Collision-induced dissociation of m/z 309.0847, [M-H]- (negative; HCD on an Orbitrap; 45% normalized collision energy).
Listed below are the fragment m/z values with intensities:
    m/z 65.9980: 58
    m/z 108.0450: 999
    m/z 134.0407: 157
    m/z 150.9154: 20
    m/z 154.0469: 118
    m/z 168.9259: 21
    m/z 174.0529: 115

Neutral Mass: 310.0929
Precursor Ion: C15H12F3N2O2-
Fragments: 154.0469 C8H6F2N-; 134.0407 C8H5FN-; 108.0450 C6H6NO-
Formula: C15H13F3N2O2
Rdbe: 9
Class: Trifluoromethylbenzenes
Groups: amide; nitrile; benzene ring; trifluoromethyl
Smiles: c1c(NC(=O)C(C#N)=C(O)C2CC2)ccc(C(F)(F)F)c1C
Name: Laflunimus
